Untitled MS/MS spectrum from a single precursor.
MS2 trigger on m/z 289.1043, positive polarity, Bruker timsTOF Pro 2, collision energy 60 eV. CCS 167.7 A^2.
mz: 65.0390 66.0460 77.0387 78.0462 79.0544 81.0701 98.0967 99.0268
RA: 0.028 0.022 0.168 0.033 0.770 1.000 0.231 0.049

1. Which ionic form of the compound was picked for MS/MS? [M+H]+
2. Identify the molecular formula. C12H20N2O2S2
3. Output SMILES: CCc1ccc(S(=O)(=O)NC2(CN)CCCC2)s1
